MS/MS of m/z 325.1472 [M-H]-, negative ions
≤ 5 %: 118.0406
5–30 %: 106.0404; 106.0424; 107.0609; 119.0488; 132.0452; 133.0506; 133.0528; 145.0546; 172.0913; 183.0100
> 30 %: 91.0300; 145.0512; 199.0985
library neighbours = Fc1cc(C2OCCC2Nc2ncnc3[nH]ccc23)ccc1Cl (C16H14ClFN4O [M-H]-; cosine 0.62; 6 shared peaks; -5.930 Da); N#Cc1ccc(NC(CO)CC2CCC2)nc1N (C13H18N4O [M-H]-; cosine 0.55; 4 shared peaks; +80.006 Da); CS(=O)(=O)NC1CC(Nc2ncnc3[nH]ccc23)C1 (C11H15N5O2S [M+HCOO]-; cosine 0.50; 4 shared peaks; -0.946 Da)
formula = C18H19FN4O
precursor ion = C18H18FN4O-
fragments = 199.0985 C11H11N4-, 145.0512 C7H5N4-, 133.0506 C6H5N4-
groups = alcohol; benzene ring; pyrrolidine; pyrimidine; aryl fluoride
smiles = OCC1(Cc2ccc(F)cc2)CCN(c2ncnc3[nH]ccc23)C1
instrument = Bruker timsTOF Pro 2
collision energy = 60 eV
ccs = 178.5
